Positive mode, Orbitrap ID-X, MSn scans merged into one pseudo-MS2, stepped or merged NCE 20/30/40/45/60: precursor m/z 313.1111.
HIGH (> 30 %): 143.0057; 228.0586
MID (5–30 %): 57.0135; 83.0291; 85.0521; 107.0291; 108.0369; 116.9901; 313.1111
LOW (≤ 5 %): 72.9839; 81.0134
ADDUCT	[M+H]+
NEUTRAL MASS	312.1041
PRECURSOR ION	C15H19ClFN2O2+
FRAGMENTS	228.0586 C11H12ClFNO+, 143.0057 C7H5ClF+, 108.0369 C7H5F+, 107.0291 C7H4F+, 85.0521 C4H7NO+
FORMULA	C15H18ClFN2O2
RDBE	7
GROUPS	amide, tertiary amine, benzene ring, morpholine, aryl fluoride, aryl chloride
SMILES	O=C(NC1CC1)C1CN(Cc2c(F)cccc2Cl)CCO1
NAME	4-[(2-chloro-6-fluorophenyl)methyl]-N-cyclopropylmorpholine-2-carboxamide
